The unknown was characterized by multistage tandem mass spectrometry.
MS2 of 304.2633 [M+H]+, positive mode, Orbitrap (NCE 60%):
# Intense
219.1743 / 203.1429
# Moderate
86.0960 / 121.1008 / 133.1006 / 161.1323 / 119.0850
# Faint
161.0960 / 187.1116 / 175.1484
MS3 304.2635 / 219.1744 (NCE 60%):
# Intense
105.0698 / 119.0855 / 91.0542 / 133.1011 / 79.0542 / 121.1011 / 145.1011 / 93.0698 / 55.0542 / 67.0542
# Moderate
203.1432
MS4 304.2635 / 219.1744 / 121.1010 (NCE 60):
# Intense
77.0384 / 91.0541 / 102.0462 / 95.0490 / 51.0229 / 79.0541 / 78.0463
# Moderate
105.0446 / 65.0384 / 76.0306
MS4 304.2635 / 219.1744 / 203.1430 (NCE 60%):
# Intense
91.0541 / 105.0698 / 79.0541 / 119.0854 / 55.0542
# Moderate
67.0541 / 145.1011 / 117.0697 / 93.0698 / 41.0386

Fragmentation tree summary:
C20H34NO+, minus C5H11N gives C15H23O+, minus C6H10O gives C9H13+
C20H34NO+, minus C5H11N gives C15H23O+, minus CH4 gives C14H19O+
formula: C20H33NO
smiles: C1CCCN(Cc2cc(C(C)(C)C)c(O)c(C(C)(C)C)c2)C1
